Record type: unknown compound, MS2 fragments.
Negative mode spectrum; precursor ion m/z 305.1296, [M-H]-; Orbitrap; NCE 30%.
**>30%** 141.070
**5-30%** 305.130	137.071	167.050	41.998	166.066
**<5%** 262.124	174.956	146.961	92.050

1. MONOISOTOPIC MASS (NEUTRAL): 306.1368
2. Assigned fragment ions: 167.050 C12H7O-; 166.066 C12H8N-; 141.070 C11H9-; 137.071 C7H9N2O-; 41.998 CNO-
3. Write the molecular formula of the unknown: C19H18N2O2
4. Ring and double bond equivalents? 12
5. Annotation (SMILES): C(=O)(Cc1cccc2ccccc12)Nc1onc2c1CCCC2
